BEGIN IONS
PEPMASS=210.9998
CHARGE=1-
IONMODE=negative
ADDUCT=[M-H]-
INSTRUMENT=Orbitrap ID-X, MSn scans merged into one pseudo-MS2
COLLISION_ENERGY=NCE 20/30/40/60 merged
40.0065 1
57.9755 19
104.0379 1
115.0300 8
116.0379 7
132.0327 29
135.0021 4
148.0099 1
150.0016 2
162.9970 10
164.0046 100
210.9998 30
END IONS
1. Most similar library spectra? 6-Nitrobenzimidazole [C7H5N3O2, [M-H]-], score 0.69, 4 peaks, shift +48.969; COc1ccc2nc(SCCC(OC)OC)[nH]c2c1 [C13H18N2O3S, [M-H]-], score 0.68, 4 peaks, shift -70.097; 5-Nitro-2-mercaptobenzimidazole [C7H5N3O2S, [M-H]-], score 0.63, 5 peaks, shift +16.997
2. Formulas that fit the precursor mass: C7H10ClFO2S (-1.6 ppm), C5H6F2N2O3S (+1.7 ppm), C5H4ClF3N4 (-2.7 ppm), C8H8N2OS2 (-3.4 ppm); 9 CHNOPSFCl formulas within 5 ppm
3. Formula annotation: C8H8N2OS2
4. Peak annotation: 164.0046 C7H4N2OS-; 162.9970 C7H3N2OS-; 57.9755 CNS-
5. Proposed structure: CSC1=N[S+]([O-])c2ccccc2N1
